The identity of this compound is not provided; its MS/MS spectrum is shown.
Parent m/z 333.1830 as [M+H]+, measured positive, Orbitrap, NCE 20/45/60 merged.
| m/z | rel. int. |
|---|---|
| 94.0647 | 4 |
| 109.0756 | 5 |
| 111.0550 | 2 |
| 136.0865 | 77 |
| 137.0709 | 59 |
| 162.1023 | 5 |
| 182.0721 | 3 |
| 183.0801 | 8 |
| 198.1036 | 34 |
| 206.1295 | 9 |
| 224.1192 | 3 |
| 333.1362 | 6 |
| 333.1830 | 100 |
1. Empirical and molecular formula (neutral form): C16H21FN6O
2. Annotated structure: Cc1ccnc(N2CCN(c3nc(C(C)C)c(F)c(=O)[nH]3)CC2)n1
3. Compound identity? 5-fluoro-2-[4-(4-methylpyrimidin-2-yl)piperazin-1-yl]-6-(propan-2-yl)-3,4-dihydropyrimidin-4-one
